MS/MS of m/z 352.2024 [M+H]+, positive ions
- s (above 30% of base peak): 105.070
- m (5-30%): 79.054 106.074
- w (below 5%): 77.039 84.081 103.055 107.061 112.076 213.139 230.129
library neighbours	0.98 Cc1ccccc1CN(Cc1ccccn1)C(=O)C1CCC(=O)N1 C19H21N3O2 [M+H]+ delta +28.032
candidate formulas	C14H25N9S (-0.7 ppm), C21H25N3O2 (+1.3 ppm), C16H31FNO4P (-6.7 ppm), C18H26F5N (-9.7 ppm); 32 CHNOPSFCl formulas within 10 ppm
formula	C21H25N3O2
fragments	105.070 C8H9+, 79.054 C6H7+, 77.039 C6H5+
name	N-[(2-methylphenyl)methyl]-7-oxo-N-[(pyridin-2-yl)methyl]azepane-2-carboxamide
smiles	O=C(C1CCCCC(=O)N1)N(Cc1ccccn1)Cc1ccccc1C
instrument	Bruker timsTOF Pro 2
collision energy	40 eV
ccs	185.7
